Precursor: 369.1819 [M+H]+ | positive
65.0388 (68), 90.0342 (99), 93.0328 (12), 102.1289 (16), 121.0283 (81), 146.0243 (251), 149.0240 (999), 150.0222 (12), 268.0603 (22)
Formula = C21H24N2O4
Fragments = 149.0240 C8H5O3+; 146.0243 C8H4NO2+; 90.0342 C6H4N+
Groups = amide, benzene ring
Smiles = CCCN(C(=O)c1ccccc1NC(=O)c1cccc2c1OCO2)C(C)C
Instrument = Bruker timsTOF Pro 2
Collision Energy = 60 eV
Ccs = 187.7
